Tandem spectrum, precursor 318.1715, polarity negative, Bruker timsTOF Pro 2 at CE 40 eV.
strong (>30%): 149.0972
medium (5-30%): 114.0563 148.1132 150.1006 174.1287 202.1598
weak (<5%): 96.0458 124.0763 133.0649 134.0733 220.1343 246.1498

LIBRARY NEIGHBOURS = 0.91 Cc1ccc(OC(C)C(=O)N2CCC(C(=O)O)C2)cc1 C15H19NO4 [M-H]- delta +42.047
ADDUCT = [M-H]-
CANDIDATE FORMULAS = C18H25NO4 (+1.3 ppm), C15H26FNO5 (-2.3 ppm), C12H26N5O3P (+4.5 ppm); 20 CHNOPSFCl formulas within 10 ppm
FORMULA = C18H25NO4
FRAGMENTS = 220.1343 C13H18NO2-; 202.1598 C14H20N-; 174.1287 C12H16N-; 149.0972 C10H13O-; 148.1132 C10H14N-; 114.0563 C5H8NO2-
SMILES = C1(C(=O)O)CC(NC(=O)C(C)Oc2ccc(C(C)(C)C)cc2)C1
